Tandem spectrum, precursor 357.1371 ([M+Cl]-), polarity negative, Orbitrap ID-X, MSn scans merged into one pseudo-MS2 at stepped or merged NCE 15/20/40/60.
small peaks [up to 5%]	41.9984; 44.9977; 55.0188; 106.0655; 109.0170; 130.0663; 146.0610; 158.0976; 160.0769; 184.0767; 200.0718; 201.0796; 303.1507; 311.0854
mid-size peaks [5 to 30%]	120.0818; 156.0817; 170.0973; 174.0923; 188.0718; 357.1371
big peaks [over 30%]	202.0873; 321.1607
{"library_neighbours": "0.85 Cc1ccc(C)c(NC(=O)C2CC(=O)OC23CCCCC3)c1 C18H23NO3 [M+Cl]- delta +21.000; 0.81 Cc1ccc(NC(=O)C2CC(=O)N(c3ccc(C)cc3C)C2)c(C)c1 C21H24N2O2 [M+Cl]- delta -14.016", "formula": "C20H22N2O2", "groups": "amide, lactam, benzene ring", "smiles": "Cc1cccc(C)c1NC(=O)C1CC(=O)N(Cc2ccccc2)C1"}
